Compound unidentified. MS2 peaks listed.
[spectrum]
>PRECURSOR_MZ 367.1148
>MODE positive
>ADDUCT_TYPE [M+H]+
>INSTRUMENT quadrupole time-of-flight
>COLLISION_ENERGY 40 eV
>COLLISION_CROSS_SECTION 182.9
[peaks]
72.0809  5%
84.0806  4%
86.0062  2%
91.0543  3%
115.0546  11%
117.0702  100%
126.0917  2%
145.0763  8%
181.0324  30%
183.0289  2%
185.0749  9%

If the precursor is [M+H]+, then M = 367.1148 - 1.0073 = 366.1075 Da.
Within 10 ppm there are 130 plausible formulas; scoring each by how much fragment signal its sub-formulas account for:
C15H16F2N6OS +0.2 ppm, 100%
C17H22N2O3S2 +0.9 ppm, 100%
C17H20ClFN4S -1.6 ppm, 100%
C12H14F4N6O3 +3.2 ppm, 100%
Candidates C17H22N2O3S2 and C12H14F4N6O3 share identical fragment coverage; final call C17H22N2O3S2 (+0.9 ppm, RDBE 8).
Annotated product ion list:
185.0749 C8H13N2OS+, loss of C9H10O2S
181.0324 C9H9O2S+, loss of C8H14N2OS
117.0702 C9H9+, loss of C8H14N2O3S2
115.0546 C9H7+, loss of C8H16N2O3S2
91.0543 C7H7+, loss of C10H16N2O3S2; benzyl/tropylium
84.0806 C5H10N+, loss of C12H13NO3S2
72.0809 C4H10N+, loss of C13H13NO3S2
Solution: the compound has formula C17H22N2O3S2 and SMILES CN(C(=O)C1CSCN1S(=O)(=O)c1ccc2c(c1)CCC2)C1CC1.
